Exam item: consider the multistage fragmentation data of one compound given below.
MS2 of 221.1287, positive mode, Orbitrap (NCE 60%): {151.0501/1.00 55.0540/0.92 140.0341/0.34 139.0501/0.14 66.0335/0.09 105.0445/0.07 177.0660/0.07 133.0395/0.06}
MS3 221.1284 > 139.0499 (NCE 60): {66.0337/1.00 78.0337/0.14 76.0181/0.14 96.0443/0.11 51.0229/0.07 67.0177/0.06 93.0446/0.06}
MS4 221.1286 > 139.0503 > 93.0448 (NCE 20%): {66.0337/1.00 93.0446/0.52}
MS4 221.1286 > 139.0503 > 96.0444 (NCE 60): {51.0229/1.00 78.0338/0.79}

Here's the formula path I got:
C12H17N2O2+ -(C6H10)-> C6H7N2O2+ -(CH2O2)-> C5H5N2+
C12H17N2O2+ -(C6H10)-> C6H7N2O2+ -(CHNO)-> C5H6NO+
adduct	[M+H]+
formula	C12H16N2O2
smiles	CC1CCCN(c2cc(C(=O)O)ccn2)C1
